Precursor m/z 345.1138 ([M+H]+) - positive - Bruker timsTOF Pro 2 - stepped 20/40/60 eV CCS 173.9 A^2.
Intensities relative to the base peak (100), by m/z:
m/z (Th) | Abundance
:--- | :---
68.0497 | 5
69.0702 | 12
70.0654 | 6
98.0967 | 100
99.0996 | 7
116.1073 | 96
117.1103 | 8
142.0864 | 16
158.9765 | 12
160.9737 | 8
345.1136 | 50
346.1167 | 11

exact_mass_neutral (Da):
344.1058
Possible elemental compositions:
C16H22Cl2N2O2 (+2.0 ppm), C8H19ClFN8O2P (+7.0 ppm), C17H16F4O3 (+8.6 ppm); 94 CHNOPSFCl formulas within 10 ppm
Predicted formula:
C16H22Cl2N2O2
Parent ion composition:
C16H23Cl2N2O2+
Assign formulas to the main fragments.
158.9765 C7H5Cl2+, 142.0864 C7H12NO2+, 116.1073 C6H14NO+, 98.0967 C6H12N+, 70.0654 C4H8N+, 69.0702 C5H9+, 68.0497 C4H6N+
Assign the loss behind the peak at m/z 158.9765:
C9H18N2O2
Which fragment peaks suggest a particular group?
70.0654 = pyrrolinium (proline/pyrrolidine immonium)
Write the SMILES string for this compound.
CC(O)C1CCN(C(=O)NCCCc2ccc(Cl)cc2Cl)C1
